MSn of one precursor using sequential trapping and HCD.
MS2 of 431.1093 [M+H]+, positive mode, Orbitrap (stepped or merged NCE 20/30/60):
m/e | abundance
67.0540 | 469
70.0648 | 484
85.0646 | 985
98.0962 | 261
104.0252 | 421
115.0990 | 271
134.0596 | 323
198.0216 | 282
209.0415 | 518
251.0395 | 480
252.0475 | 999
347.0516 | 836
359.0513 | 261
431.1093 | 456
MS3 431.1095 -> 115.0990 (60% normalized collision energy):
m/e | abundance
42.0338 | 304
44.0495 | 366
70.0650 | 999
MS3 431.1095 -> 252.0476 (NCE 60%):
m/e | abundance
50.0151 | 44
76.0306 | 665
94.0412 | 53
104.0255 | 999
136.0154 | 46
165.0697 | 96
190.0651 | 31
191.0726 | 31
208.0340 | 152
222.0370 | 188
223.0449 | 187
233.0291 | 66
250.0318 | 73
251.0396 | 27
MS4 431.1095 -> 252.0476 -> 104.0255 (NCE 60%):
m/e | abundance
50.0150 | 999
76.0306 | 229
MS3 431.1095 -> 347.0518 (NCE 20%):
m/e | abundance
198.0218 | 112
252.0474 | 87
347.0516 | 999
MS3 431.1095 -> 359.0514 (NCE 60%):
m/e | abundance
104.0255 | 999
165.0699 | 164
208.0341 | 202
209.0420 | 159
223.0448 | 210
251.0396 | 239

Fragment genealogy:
C21H23N2O4S2+ -(C15H10NO3S2)-> C6H13NO+
C21H23N2O4S2+ -(C6H13NO3S)-> C15H10NOS+ -(C8H6NS)-> C7H4O+
C21H23N2O4S2+ -(C5H8O)-> C16H15N2O3S2+
C21H23N2O4S2+ -(C4H8O)-> C17H15N2O3S2+
1. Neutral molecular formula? C21H22N2O4S2
2. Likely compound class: Benzenesulfonamides
3. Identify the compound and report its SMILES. CN(CC1CCCO1)S(=O)(=O)c1ccc(C(=O)Nc2ccc3sccc3c2)cc1
